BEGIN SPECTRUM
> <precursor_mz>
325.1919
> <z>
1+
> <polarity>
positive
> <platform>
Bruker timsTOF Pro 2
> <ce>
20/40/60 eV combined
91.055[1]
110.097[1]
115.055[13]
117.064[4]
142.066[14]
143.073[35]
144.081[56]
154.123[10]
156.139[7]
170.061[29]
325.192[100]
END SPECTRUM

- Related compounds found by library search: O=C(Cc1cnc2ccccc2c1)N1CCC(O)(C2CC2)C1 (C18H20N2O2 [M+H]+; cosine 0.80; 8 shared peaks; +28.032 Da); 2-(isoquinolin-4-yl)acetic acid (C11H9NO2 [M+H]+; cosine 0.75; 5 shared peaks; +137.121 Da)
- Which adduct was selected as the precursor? [M+H]+
- Formula: C20H24N2O2
- formula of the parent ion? C20H25N2O2+
- Annotated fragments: 170.061 C11H8NO+, 156.139 C9H18NO+, 154.123 C9H16NO+, 144.081 C10H10N+, 143.073 C10H9N+, 142.066 C10H8N+
- Give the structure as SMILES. c1(CC(=O)N2CCC(C3CCOCC3)C2)cnc2ccccc2c1
- Record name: 1-[3-(oxan-4-yl)pyrrolidin-1-yl]-2-(quinolin-3-yl)ethan-1-one
